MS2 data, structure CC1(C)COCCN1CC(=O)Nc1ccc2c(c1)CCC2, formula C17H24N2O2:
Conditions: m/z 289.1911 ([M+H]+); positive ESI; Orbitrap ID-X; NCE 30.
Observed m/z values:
56.0494:46 58.0651:56 72.0443:114 128.1069:999 134.0965:22 146.0964:269 217.1338:239 289.1916:312
